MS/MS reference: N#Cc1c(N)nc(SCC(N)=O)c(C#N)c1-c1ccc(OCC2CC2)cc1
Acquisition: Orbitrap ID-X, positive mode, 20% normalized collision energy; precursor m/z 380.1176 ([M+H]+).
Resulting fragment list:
363.091 <100%>
309.044 <52%>
55.054 <10%>
281.050 <8%>
293.049 <6%>
